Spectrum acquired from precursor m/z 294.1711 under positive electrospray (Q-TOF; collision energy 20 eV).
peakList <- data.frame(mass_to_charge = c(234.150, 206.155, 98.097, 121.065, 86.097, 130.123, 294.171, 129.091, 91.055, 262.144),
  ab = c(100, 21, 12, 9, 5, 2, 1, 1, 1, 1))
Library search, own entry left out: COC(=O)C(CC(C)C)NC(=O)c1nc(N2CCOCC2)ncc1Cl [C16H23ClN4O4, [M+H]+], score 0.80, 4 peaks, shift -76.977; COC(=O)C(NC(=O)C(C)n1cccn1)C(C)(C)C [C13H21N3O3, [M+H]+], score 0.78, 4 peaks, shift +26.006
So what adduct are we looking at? [M+H]+
Neutral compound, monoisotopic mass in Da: 293.1627
Q: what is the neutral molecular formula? C16H23NO4
Unsaturation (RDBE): 6
Best-matching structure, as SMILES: CCC(CC)(NC(=O)COc1ccccc1C)C(=O)OC
What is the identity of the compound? methyl 2-ethyl-2-[2-(2-methylphenoxy)acetamido]butanoate
